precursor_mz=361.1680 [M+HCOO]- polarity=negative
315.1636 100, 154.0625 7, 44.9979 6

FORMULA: C17H21FN4O
NEUTRAL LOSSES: CH2O2 (formic acid from the adduct) to 315.1636
GROUPS: tertiary amine, nitrile, urea, benzene ring, pyrrolidine, aryl fluoride
SMILES: N#Cc1cc(NC(=O)N2CCC(CN3CCCC3)C2)ccc1F
INSTRUMENT: Orbitrap ID-X
COLLISION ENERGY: NCE 15%
